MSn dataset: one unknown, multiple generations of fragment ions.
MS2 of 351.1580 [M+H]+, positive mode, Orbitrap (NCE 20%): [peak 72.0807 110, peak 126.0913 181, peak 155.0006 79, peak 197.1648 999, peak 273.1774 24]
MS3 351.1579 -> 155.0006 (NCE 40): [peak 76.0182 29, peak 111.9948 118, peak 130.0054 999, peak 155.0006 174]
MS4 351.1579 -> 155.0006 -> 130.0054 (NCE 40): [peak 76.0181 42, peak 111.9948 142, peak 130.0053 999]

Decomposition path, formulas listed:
C17H24ClN4O2+ -(C11H20N2O)-> C6H4ClN2O+
What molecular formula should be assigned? C17H23ClN4O2
Give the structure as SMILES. O=C(CC1CCN(C(=O)Nc2cc(Cl)ccn2)CC1)N1CCCC1
